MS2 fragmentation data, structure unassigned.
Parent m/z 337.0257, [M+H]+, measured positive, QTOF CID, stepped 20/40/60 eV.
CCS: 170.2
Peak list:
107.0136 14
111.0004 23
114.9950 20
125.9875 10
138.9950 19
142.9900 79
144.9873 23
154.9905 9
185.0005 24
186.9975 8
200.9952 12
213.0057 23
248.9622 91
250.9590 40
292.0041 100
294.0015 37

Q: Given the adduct [M+H]+, what is the neutral mass? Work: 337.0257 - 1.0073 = 336.0184 Da.
Within 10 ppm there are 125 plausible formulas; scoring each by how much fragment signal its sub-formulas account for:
C9H7ClF2N6O4 -0.3 ppm, 86%
C11H13ClN2O6S +0.4 ppm, 86%
C10H13N2O7PS +0.9 ppm, 86%
C12H8F4N2O3S -2.2 ppm, 86%
Equally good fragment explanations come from C11H13ClN2O6S and C9H7ClF2N6O4. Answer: C11H13ClN2O6S, with +0.4 ppm error and RDBE 6.
Fragment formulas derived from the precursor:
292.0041 C10H11ClNO5S+, loss of formamide (or NH3 + CO) (CH3NO)
248.9622 C8H6ClO5S+, loss of C3H8N2O
185.0005 C8H6ClO3+, loss of C3H8N2O3S
138.9950 C7H4ClO+, loss of C4H10N2O5S
Match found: C11H13ClN2O6S / c1(OCC(=O)O)ccc(S(=O)(=O)N(C)CC(N)=O)cc1Cl
